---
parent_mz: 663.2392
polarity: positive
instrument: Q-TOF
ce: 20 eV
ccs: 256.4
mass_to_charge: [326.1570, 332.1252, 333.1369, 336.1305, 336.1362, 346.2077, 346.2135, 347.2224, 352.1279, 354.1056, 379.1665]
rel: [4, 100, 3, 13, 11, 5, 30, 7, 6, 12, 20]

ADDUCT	[2M+H]+
FORMULA	C16H17N3O5
